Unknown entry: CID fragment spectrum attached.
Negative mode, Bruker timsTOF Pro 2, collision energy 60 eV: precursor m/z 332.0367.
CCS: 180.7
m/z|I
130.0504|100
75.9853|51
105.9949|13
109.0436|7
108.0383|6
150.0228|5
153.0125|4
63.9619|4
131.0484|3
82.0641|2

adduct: [M-H]-
formula: C13H16ClNO5S
smiles: O=C(O)C1CN(S(=O)(=O)CCc2cccc(Cl)c2)CCO1
name: 4-[2-(3-chlorophenyl)ethanesulfonyl]morpholine-2-carboxylic acid
